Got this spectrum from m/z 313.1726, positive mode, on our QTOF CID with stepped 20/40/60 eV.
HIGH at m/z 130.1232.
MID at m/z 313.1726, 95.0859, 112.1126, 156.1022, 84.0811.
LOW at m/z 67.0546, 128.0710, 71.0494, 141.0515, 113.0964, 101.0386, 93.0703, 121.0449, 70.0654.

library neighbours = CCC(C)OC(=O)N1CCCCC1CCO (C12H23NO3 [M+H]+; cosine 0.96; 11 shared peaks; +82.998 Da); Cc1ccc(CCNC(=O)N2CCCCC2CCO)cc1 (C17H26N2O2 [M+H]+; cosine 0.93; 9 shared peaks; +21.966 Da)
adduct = [M+H]+
formula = C16H22F2N2O2
precursor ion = C16H23F2N2O2+
fragments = 156.1022 C8H14NO2+, 130.1232 C7H16NO+, 112.1126 C7H14N+, 95.0859 C7H11+, 84.0811 C5H10N+
groups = alcohol, urea, benzene ring, piperidine, aryl fluoride
smiles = O=C(NCCc1ccc(F)cc1F)N1CCCCC1CCO
